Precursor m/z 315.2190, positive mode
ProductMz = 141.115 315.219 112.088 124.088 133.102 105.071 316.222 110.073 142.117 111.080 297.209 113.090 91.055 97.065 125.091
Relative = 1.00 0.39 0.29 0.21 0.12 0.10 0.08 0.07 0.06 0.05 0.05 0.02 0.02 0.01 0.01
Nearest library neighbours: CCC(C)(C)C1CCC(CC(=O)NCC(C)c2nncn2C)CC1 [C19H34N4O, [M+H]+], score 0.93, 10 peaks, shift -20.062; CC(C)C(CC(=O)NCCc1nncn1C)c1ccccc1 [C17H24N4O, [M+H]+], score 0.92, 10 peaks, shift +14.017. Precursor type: [M+H]+. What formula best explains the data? C18H26N4O. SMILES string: CCc1ccc(C(C)CC(=O)NCC(C)c2nncn2C)cc1. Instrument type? Bruker timsTOF Pro 2. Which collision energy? 20/40/60 eV combined. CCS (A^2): 173.2.
